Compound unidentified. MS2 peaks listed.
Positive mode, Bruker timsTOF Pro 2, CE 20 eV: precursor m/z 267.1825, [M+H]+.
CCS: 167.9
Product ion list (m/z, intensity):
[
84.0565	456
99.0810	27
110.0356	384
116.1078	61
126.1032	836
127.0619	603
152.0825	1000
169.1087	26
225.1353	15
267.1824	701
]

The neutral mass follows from [M+H]+ as 267.1825 - 1.0073 = 266.1752 Da.
Searched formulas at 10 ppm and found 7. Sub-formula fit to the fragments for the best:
C10H23FN4O3 -0.7 ppm, 44%
C11H27N2O3P -2.7 ppm, 100%
C12H27ClN2O2 -3.3 ppm, 43%
C13H22N4O2 +3.6 ppm, 100%
Result: C13H22N4O2 (+3.6 ppm, RDBE 5). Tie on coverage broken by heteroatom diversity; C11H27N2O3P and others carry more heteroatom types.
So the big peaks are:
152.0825 C7H10N3O+, loss of C6H13NO
127.0619 C4H7N4O+, loss of C9H16O
126.1032 C6H12N3+, loss of C7H11NO2
116.1078 C6H14NO+, loss of C7H9N3O
110.0356 C4H4N3O+, loss of C9H19NO
84.0565 C3H6N3+, loss of C10H17NO2
Bond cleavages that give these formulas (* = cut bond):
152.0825 *C(=O)Nc1ccnn1C(C)C
127.0619 *NC(=O)Nc1ccnn1*
126.1032 *Nc1ccnn1C(C)C
116.1078 *NC1(C)CCOCC1
This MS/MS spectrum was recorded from CC(C)n1nccc1NC(=O)NC1(C)CCOCC1, which has the formula C13H22N4O2.
